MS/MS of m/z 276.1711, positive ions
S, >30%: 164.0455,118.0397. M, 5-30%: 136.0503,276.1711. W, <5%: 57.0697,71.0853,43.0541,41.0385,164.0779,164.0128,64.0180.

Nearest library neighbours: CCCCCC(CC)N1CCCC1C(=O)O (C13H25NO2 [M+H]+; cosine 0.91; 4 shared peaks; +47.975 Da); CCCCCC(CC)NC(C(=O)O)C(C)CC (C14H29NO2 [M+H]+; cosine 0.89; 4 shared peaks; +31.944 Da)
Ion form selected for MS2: [M+H]+
Candidate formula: C15H21N3O2
Class-specific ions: 57.0697 = butyl cation
SMILES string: CCCCC(CC)COC(=O)c1ncnc2[nH]ccc12
Instrument: Orbitrap ID-X
Which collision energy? merged NCE 15/20/60
